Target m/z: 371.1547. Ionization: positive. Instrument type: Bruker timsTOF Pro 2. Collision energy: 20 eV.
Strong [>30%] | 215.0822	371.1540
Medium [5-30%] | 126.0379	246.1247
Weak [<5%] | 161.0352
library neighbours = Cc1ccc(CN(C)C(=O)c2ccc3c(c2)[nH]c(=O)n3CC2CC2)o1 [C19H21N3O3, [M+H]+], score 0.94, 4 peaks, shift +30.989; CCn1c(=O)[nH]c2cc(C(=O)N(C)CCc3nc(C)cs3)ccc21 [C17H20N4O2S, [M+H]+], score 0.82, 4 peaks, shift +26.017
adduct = [M+H]+
neutral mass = 370.1463
candidate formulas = C16H23FN4O3S (-0.2 ppm), C19H22N4O2S (+2.9 ppm), C13H24F2N4O4S (-3.3 ppm), C16H28F2O3S2 (+7.1 ppm); 91 CHNOPSFCl formulas within 10 ppm
formula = C19H22N4O2S
fragments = 246.1247 C13H16N3O2+, 215.0822 C12H11N2O2+, 161.0352 C8H5N2O2+, 126.0379 C6H8NS+
smiles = Cc1csc(CCN(C)C(=O)c2ccc3c(c2)[nH]c(=O)n3CC2CC2)n1
